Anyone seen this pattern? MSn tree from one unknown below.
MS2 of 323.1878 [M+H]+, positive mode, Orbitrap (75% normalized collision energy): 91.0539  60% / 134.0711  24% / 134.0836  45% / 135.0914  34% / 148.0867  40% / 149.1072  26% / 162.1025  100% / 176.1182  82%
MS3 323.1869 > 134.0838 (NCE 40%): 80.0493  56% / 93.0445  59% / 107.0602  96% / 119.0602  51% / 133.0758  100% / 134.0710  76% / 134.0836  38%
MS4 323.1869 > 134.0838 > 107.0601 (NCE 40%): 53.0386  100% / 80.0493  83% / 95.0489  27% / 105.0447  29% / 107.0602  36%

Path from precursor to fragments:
C19H23N4O+ -(C11H13N2O)-> C8H10N2+ -(C2H3)-> C6H7N2+
- Molecular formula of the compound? C19H22N4O
- Compound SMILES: O=C1CN(c2ncnc3c2CCCC3)CCN1Cc1ccccc1
- Structure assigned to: 1-Benzyl-4-(5,6,7,8-tetrahydroquinazolin-4-yl)piperazin-2-one
